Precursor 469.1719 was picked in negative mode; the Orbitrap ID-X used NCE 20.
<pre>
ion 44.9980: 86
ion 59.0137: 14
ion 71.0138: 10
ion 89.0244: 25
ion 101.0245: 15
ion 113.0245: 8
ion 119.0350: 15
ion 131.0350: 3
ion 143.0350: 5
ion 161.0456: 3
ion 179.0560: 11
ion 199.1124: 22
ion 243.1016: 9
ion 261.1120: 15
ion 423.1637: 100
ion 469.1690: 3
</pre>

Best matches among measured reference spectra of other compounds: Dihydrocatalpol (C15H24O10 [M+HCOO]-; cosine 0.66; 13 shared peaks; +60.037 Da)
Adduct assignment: [M+HCOO]-
Which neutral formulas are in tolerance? C16H25N8O4P (+0.1 ppm), C21H28O9 (+0.9 ppm), C14H29Cl2F3N6O (+1.2 ppm), C22H29FO5S (+4.1 ppm), C14H25FN6O8 (+4.5 ppm); 89 CHNOPSFCl formulas within 5 ppm
Which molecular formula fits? C21H28O9
Characteristic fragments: 113.0245 = hexuronic-acid or hexose ring fragment; 59.0137 = acetate or sugar cross-ring ion
How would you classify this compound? Carbohydrates and carbohydrate conjugates
How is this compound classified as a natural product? Terpenoids > Sesquiterpenoids > Guaiane sesquiterpenoids
Name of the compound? Crepidiaside B
What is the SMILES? C1(COC2OC(CO)C(O)C(O)C2O)=CC(=O)C2=C(C)CCC3C(C)C(=O)OC3C12
